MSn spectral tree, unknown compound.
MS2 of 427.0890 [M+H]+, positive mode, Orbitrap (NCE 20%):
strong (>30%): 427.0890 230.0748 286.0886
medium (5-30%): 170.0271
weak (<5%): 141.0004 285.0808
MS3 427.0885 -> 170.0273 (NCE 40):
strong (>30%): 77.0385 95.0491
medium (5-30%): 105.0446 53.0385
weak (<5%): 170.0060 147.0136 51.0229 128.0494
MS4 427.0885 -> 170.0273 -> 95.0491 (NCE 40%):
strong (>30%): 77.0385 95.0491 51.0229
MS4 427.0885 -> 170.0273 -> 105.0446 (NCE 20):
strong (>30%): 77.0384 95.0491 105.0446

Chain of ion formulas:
C20H19N4O3S2+ -(C13H11N3OS)-> C7H8NO2S+
1. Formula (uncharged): C20H18N4O3S2
2. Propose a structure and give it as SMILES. CCc1nc(-c2cccc(-c3noc(CNS(=O)(=O)c4ccccc4)n3)c2)cs1
3. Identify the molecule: N-({3-[3-(2-ETHYL-1,3-THIAZOL-4-YL)PHENYL]-1,2,4-OXADIAZOL-5-YL}METHYL)BENZENESULFONAMIDE
